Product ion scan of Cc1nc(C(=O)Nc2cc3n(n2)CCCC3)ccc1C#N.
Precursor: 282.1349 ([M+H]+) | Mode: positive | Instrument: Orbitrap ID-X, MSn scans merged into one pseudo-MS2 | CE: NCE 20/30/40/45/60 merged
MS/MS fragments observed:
above 30% of base peak: 135.055 [C7H7N2O+]	264.124 [C15H14N5+]	282.135 [C15H16N5O+]
5-30%: 63.023	90.034 [C6H4N+]	117.045 [C7H5N2+]	164.082 [C8H10N3O+]	222.077 [C12H8N5+]	240.088 [C12H10N5O+]
below 5%: 80.049	108.044
